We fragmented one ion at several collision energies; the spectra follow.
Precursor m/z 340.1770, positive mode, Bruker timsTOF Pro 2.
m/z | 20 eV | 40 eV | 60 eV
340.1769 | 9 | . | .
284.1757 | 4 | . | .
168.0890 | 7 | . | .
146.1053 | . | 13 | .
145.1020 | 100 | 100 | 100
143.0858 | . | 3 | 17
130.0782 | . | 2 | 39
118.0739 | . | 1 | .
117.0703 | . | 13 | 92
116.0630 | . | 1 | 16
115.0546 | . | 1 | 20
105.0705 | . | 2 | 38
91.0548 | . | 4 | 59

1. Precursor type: [M+H]+
2. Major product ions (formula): 145.1020 C11H13+; 143.0858 C11H11+; 130.0782 C10H10+; 117.0703 C9H9+; 116.0630 C9H8+; 115.0546 C9H7+; 105.0705 C8H9+; 91.0548 C7H7+
3. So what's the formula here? C18H21N5O2
4. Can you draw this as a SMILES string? CC1(C(=O)N2CC(n3cc(C(N)=O)nn3)C2)CCCc2ccccc21
5. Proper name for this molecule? 1-[1-(1-methyl-1,2,3,4-tetrahydronaphthalene-1-carbonyl)azetidin-3-yl]-1H-1,2,3-triazole-4-carboxamide
